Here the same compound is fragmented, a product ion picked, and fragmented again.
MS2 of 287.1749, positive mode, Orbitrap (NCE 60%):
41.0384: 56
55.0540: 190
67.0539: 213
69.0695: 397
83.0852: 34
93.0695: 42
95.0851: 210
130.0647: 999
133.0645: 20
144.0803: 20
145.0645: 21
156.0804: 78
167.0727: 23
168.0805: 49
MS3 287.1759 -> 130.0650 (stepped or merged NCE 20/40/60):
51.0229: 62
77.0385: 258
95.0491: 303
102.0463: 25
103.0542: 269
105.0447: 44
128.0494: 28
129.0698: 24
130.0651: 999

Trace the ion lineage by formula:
C17H23N2O2+ -(C8H15NO2)-> C9H8N+
1. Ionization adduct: [M+H]+
2. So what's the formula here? C17H22N2O2
3. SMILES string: CC1(C)CC(NC(=O)Cn2ccc3ccccc32)CCO1
